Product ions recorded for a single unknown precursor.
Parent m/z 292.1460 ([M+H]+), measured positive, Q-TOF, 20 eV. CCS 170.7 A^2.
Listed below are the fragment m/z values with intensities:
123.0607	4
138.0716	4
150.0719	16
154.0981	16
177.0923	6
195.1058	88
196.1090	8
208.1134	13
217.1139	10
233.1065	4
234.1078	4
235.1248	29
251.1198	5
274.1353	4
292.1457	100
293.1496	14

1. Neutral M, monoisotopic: 291.1383
2. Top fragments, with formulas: 274.1353 C15H17FN3O+, 208.1134 C12H15FNO+, 195.1058 C11H14FNO+, 150.0719 C9H9FN+, 123.0607 C8H8F+
3. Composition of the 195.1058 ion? C11H14FNO+
4. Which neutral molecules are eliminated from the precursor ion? H2O (water) to 274.1353
5. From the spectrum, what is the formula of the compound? C15H18FN3O2
6. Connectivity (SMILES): Cc1nonc1CN1CC(C)OC(c2ccc(F)cc2)C1
7. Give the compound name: 2-(4-fluorophenyl)-6-methyl-4-[(4-methyl-1,2,5-oxadiazol-3-yl)methyl]morpholine
